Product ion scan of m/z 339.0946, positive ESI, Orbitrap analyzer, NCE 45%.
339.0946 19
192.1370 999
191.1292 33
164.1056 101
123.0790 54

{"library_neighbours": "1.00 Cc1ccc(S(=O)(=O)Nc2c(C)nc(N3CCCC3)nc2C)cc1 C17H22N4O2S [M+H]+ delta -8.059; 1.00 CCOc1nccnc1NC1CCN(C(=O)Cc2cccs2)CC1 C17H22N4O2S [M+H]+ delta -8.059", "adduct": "[M+H]+", "neutral_mass": "338.0871", "formula": "C14H18N4O2S2", "rdbe": "8", "smiles": "Cc1nc(N2CCCC2)nc(C)c1NS(=O)(=O)c1cccs1"}
